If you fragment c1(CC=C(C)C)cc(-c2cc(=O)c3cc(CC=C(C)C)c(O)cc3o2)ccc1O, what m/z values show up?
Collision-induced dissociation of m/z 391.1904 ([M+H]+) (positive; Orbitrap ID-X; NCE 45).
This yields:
335.1277/1.00 C21H19O4+
279.0653/0.77 C17H11O4+
391.1902/0.25 C25H27O4+
167.0338/0.20
336.1355/0.13 C21H20O4+
149.0231/0.11
280.0730/0.06 C17H12O4+
